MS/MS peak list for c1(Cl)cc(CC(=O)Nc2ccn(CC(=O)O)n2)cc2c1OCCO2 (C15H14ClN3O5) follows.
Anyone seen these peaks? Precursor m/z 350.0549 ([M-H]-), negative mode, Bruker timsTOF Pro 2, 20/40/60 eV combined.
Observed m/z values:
mz,intensity,formula
306.065,100,C14H13ClN3O3-
350.055,38,C15H13ClN3O5-
183.022,30,C9H8ClO2-
226.028,13,C10H9ClNO3-
157.006,7,C7H6ClO2-
280.049,5,C12H11ClN3O3-
154.991,3,C7H4ClO2-
CCS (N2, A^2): 171.1
